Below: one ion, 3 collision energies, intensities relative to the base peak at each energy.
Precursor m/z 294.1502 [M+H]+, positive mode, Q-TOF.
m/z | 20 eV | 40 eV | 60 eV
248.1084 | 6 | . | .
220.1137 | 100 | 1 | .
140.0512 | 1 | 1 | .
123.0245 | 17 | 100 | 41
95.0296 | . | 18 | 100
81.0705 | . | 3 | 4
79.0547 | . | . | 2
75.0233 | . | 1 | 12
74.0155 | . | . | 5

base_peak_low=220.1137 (C13H15FNO+); base_peak_high=95.0296 (C6H4F+)
Q: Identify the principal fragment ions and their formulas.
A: 220.1137 C13H15FNO+, 123.0245 C7H4FO+, 95.0296 C6H4F+, 75.0233 C6H3+
Q: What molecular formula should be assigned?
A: C16H20FNO3
Q: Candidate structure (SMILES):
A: CCOC(=O)C1(NC(=O)c2cccc(F)c2)CCCCC1
